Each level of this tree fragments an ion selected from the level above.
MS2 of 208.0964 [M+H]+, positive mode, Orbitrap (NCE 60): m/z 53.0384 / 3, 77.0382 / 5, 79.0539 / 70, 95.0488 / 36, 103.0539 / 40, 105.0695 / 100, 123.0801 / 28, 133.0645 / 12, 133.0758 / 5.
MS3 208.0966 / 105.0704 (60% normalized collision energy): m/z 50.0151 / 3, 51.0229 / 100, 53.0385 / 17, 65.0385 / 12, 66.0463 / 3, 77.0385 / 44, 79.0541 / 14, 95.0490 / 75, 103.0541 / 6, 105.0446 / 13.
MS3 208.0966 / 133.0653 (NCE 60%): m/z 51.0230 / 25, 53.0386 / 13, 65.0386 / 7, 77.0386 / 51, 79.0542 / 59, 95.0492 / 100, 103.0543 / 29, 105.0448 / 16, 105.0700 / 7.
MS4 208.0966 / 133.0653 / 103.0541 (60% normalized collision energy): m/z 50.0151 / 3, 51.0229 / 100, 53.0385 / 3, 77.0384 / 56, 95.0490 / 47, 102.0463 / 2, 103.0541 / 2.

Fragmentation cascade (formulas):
C11H14NO3+, minus C3H5NO3 gives C8H9+
C11H14NO3+, minus C2H5NO2 gives C9H9O+, minus CH2O gives C8H7+
formula	C11H13NO3
name	3,5-dimethylbenzoic acid glycine
smiles	Cc1cc(C)cc(C(=O)NCC(=O)O)c1
